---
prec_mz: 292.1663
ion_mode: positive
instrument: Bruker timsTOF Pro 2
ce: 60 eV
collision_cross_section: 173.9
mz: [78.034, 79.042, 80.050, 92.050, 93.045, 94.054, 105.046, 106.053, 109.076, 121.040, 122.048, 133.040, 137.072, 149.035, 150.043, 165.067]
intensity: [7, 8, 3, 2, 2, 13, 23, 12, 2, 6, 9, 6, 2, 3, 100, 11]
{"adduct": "[M+H]+", "formula": "C15H21N3O3", "smiles": "COc1ncc(C)cc1NC(=O)N1CCOC2CCCC21"}
